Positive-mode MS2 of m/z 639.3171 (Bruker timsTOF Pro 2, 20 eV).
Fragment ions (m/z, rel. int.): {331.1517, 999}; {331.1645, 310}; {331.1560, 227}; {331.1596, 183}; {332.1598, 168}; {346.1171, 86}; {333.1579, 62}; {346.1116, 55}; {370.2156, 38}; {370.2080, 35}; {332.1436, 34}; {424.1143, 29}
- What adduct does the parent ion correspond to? [2M+Na]+
- Molecular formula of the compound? C18H20N4O
- Fragmentation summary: 331.1517 C18H20N4NaO+
